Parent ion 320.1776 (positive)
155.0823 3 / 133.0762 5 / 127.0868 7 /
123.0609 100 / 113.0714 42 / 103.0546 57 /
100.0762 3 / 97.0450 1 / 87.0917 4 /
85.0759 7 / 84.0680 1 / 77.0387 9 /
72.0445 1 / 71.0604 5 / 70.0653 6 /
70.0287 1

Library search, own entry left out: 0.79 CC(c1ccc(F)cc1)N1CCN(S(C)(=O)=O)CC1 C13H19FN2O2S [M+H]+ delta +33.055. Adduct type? [M+H]+. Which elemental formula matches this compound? C17H22FN3O2. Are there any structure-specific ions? 77.0387 = phenyl. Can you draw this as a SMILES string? CC(c1cccc(F)c1)N1CCN(C(=O)C(=O)NC2CC2)CC1. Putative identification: N-cyclopropyl-2-{4-[1-(3-fluorophenyl)ethyl]piperazin-1-yl}-2-oxoacetamide. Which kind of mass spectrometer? Bruker timsTOF Pro 2. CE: 40 eV. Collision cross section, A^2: 179.1.
